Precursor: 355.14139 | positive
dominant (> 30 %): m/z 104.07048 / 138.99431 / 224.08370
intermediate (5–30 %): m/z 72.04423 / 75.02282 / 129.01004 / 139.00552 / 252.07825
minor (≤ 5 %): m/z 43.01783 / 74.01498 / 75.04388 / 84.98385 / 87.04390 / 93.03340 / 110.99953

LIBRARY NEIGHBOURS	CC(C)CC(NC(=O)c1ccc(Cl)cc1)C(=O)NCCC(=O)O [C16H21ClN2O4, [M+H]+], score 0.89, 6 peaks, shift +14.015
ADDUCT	[M+H]+
FORMULA	C17H23ClN2O4
FRAGMENTS	252.07825 C13H15ClNO2+, 224.08370 C12H15ClNO+, 138.99431 C7H4ClO+, 104.07048 C4H10NO2+, 75.02282 C6H3+
SMILES	COC(=O)CCNC(=O)C(CC(C)C)NC(=O)c1ccc(Cl)cc1
INSTRUMENT	Orbitrap ID-X, MSn scans merged into one pseudo-MS2
COLLISION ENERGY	merged NCE 15/20/40/60
